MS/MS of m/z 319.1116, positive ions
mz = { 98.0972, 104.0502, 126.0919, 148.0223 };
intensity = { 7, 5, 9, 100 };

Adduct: [M+H]+
Neutral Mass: 318.1038
Formula: C16H18N2O3S
Smiles: O=C(CN1CCCCCC1=O)OCc1nc2ccccc2s1
Name: (1,3-benzothiazol-2-yl)methyl 2-(2-oxoazepan-1-yl)acetate
Instrument: Bruker timsTOF Pro 2
Collision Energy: 40 eV
Ccs: 168.8
